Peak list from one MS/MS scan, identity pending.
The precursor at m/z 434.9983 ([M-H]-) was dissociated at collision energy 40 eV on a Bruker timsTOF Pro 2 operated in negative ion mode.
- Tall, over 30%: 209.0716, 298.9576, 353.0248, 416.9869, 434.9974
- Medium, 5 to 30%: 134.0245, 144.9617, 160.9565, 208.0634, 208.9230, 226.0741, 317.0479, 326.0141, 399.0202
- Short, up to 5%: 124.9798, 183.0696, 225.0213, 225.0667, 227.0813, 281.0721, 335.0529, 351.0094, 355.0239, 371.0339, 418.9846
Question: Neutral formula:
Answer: C19H14Cl2N2O4S
Question: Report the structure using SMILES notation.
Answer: O=C(Nc1ccccc1O)c1cccc(NS(=O)(=O)c2ccc(Cl)c(Cl)c2)c1
